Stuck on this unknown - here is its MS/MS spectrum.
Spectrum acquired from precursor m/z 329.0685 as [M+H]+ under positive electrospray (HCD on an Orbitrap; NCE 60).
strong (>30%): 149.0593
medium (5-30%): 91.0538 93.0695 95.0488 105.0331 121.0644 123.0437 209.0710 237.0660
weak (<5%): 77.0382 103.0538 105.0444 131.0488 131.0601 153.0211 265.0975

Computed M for [M+H]+: 329.0685 - 1.0073 = 328.0612
44 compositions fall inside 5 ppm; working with C17H13ClN2O3 (-0.8 ppm; RDBE 12).
MS2 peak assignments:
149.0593 C9H9O2+, loss of C8H5ClN2O
123.0437 C7H7O2+, loss of C10H7ClN2O
121.0644 C8H9O+, loss of C9H5ClN2O2
93.0695 C7H9+, loss of C10H5ClN2O3
91.0538 C7H7+, loss of C10H7ClN2O3
Compound: O=C(Cn1c(Cl)nc2ccccc21)c1ccc2c(c1)OCCO2; Formula: C17H13ClN2O3
